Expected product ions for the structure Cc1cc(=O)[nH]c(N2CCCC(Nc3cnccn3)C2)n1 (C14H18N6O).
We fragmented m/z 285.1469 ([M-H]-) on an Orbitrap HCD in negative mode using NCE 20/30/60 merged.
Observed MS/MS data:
67.0301: 6 C3H3N2-
94.0408: 100 C4H4N3-
107.0617: 3 C6H7N2-
162.0677: 4 C8H8N3O-
190.0980: 36
285.1463: 94 C14H17N6O-
